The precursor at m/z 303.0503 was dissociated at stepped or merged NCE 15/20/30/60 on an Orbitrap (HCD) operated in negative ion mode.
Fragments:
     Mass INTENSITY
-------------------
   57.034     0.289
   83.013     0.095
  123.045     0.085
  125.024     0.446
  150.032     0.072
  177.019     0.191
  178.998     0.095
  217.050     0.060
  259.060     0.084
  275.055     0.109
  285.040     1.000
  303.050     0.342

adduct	[M-H]-
neutral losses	H2O (water) to 285.040
formula	C15H12O7
name	Taxifolin
smiles	O=C1c2c(O)cc(O)cc2OC(c2ccc(O)c(O)c2)C1O
reported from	Silybum marianum, Pinus sylvestris and 127 more
